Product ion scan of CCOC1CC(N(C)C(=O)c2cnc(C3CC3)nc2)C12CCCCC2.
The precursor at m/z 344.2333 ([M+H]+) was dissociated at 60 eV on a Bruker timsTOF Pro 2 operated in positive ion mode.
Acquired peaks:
| m/z | rel. int. | ion |
|---|---|---|
| 77.0390 | 17 | C6H5+ |
| 79.0547 | 21 | C6H7+ |
| 82.0292 | 13 | C4H4NO+ |
| 92.0503 | 50 |  |
| 110.0610 | 43 |  |
| 118.0530 | 13 | C7H6N2+ |
| 119.0612 | 100 | C7H7N2+ |
| 121.0769 | 17 | C7H9N2+ |
| 137.0718 | 35 |  |
| 147.0560 | 37 | C8H7N2O+ |
| 149.0718 | 14 | C8H9N2O+ |
Ion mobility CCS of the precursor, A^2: 194.1
